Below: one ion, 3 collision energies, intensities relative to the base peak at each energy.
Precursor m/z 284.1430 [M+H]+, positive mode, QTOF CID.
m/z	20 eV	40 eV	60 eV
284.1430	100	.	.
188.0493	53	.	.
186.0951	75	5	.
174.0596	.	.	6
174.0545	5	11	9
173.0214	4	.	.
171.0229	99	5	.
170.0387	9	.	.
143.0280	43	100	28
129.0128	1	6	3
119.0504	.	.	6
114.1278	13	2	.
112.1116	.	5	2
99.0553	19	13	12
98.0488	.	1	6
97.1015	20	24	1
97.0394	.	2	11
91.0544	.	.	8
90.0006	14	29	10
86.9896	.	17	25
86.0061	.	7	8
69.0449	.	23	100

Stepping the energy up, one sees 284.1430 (C13H22N3O2S+) lose its lead to 69.0449 (C3H5N2+).
Product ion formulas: 188.0493 C6H10N3O2S+; 186.0951 C9H16NOS+; 171.0229 C6H7N2O2S+; 143.0280 C5H7N2OS+; 114.1278 C7H16N+; 99.0553 C4H7N2O+; 97.1015 C7H13+; 97.0394 C4H5N2O+
Write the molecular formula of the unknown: C13H21N3O2S
Canonical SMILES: C1(NC(=O)CSCc2nc(C)no2)CCC(C)CC1
Identified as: 2-{[(3-methyl-1,2,4-oxadiazol-5-yl)methyl]sulfanyl}-N-(4-methylcyclohexyl)acetamide
